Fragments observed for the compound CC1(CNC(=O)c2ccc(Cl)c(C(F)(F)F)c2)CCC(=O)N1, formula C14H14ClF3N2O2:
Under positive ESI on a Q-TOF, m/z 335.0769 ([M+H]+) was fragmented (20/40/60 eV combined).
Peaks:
112.0760(18.1) / 144.0185(3.3) / 178.9875(64.5) / 206.9831(100.0) / 317.0670(15.0) / 335.0776(31.9)
CCS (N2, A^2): 178.4
